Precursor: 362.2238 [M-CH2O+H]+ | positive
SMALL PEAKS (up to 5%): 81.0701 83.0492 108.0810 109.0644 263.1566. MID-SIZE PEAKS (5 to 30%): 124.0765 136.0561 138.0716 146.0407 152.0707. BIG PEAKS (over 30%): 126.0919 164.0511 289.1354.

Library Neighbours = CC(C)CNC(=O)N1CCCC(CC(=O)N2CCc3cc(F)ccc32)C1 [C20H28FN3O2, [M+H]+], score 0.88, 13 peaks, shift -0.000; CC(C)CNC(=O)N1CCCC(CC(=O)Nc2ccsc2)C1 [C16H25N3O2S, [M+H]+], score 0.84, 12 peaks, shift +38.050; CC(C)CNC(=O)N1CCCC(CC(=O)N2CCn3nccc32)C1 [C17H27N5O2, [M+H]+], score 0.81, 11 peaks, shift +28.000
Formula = C24H29N3O2
Smiles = c1(NC(=O)N2CCC(C3CCC3)C2)ccc(C(=O)NCCc2ccccc2)cc1
Instrument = Bruker timsTOF Pro 2
Collision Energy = 40 eV
Ccs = 192.0
